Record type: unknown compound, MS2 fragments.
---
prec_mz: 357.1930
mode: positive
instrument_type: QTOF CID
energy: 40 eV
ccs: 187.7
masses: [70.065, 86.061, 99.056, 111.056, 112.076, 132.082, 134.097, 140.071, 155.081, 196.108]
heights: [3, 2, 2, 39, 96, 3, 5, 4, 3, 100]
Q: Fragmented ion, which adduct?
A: [M+H]+
Q: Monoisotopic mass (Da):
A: 356.1848
Q: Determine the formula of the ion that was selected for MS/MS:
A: C19H25N4O3+
Q: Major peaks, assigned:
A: 196.108 C9H14N3O2+, 140.071 C7H10NO2+, 134.097 C9H12N+, 112.076 C6H10NO+, 111.056 C5H7N2O+
Q: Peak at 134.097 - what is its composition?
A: C9H12N+
Q: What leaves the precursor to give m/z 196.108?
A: C10H11NO
Q: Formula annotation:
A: C19H24N4O3
Q: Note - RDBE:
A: 10
Q: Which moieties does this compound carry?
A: amide; tertiary amine; benzene ring; morpholine
Q: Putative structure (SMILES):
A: Cc1nnc(C2CN(CC(=O)N3CCc4ccccc4C3)CC(C)O2)o1
